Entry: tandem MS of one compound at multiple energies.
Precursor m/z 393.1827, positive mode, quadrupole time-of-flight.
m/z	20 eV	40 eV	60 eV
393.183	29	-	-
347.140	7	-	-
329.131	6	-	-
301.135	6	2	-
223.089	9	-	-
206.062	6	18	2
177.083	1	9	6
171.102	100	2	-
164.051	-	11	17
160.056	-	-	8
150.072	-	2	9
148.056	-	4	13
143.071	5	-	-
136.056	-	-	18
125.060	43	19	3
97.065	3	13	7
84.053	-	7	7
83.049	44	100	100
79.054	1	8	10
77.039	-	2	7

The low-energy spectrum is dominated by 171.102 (C9H15O3+), the high-energy spectrum by 83.049 (C5H7O+).
Precursor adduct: [M+H]+
Based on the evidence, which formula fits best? C20H25FN2O5
Identify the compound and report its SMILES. CCOC1COCCC1CC(=O)NC(Cc1c[nH]c2cc(F)ccc12)C(=O)O
